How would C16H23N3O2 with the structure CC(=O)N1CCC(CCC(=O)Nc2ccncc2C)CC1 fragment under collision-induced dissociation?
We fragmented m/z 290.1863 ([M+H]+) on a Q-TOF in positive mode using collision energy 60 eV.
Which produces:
109.0764(100)
108.0689(8)
92.0499(7)
110.0605(6)
93.0455(5)
122.0967(4)
82.0655(3)
